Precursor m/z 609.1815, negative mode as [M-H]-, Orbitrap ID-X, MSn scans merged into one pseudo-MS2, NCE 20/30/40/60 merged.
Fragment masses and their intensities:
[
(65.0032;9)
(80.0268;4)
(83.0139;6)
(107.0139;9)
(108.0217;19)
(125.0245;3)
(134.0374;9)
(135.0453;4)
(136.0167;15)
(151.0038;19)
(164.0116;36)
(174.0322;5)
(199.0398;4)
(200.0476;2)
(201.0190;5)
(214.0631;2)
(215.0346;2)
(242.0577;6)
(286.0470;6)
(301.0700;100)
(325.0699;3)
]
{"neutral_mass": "610.1898", "candidate_formulas": "C31H32F2N4O3S2 (+0.6 ppm), C28H34O15 (-1.6 ppm), C34H26N8O2S (-1.9 ppm), C18H36F5N4O9PS (+4.4 ppm); 447 CHNOPSFCl formulas within 5 ppm", "formula": "C28H34O15", "class": "Flavonoid glycosides", "np_class": "Shikimates and Phenylpropanoids; Flavonoids", "groups": "ketone, phenol, alcohol, methoxy, glycoside, benzene ring", "name": "hesperidin", "smiles": "COc1ccc(C2CC(=O)c3c(O)cc(OC4OC(COC5OC(C)C(O)C(O)C5O)C(O)C(O)C4O)cc3O2)cc1O"}
